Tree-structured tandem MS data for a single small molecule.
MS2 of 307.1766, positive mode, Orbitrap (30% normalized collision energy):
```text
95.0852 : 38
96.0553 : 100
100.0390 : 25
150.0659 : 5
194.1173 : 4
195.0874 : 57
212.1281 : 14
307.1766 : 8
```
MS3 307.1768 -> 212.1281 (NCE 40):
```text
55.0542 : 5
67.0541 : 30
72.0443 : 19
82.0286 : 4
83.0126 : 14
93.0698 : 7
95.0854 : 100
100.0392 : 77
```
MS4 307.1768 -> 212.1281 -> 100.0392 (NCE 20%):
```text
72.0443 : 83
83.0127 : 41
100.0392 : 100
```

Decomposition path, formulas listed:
C15H23N4O3+ -(C4H5N3)-> C11H18NO3+ -(C7H12O)-> C4H6NO2+
Adduct	[M+H]+
Formula	C15H22N4O3
Smiles	O=C(NC1CCC(CO)CC1)C1CC(=O)N(c2cn[nH]c2)C1
